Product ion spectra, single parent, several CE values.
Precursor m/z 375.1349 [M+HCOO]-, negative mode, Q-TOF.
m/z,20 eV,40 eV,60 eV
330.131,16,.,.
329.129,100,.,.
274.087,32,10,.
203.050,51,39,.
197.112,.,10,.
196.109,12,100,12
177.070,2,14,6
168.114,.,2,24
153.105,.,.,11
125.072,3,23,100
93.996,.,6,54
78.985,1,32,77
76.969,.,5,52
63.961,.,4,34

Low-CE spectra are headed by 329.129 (C13H21N4O4S-); high-CE spectra are headed by 125.072 (C6H9N2O-).
{"fragments": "329.129 C13H21N4O4S-, 274.087 C10H16N3O4S-, 203.050 C7H11N2O3S-, 196.109 C9H14N3O2-, 177.070 C6H13N2O2S-, 168.114 C8H14N3O-, 125.072 C6H9N2O-, 93.996 CH4NO2S-", "formula": "C13H22N4O4S", "smiles": "CCc1noc(C)c1NC(=O)NC1CCCN(S(C)(=O)=O)C1", "name": "3-(3-ethyl-5-methyl-1,2-oxazol-4-yl)-1-(1-methanesulfonylpiperidin-3-yl)urea"}
